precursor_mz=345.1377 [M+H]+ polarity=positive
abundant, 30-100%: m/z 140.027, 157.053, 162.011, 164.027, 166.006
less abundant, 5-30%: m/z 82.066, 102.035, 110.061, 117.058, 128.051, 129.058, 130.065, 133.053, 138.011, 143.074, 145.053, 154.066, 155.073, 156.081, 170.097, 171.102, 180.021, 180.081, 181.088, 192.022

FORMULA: C19H21ClN2O2
FRAGMENTS: 166.006 C8H5ClNO+, 164.027 C9H7ClN+, 162.011 C9H5ClN+
SMILES: Cc1noc(C)c1CC(=O)N1CC2(CCCC2)c2cccc(Cl)c21
INSTRUMENT: Bruker timsTOF Pro 2
COLLISION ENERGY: 60 eV
CCS: 183.0
